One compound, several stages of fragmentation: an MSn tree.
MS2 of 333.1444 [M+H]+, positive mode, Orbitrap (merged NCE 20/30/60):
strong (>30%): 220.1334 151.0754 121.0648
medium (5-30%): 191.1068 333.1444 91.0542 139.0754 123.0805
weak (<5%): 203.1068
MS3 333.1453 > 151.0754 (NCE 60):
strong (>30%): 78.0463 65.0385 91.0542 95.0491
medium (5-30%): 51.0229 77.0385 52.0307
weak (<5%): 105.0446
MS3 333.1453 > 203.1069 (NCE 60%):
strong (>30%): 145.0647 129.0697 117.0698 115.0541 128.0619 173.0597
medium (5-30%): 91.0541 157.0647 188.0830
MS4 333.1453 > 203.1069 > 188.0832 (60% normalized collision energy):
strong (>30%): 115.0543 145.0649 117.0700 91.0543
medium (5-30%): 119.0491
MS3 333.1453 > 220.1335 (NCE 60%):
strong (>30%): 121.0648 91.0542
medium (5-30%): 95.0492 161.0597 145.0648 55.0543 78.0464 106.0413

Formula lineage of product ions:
C17H21N2O5+ -(C8H10N2O3)-> C9H11O2+
C17H21N2O5+ -(C4H6N2O3)-> C13H15O2+ -(CH3)-> C12H12O2+
C17H21N2O5+ -(C4H3NO3)-> C13H18NO2+
Formula: C17H20N2O5
Smiles: COc1ccc(OC)c(C2CCCN2Cc2nc(C(=O)O)co2)c1
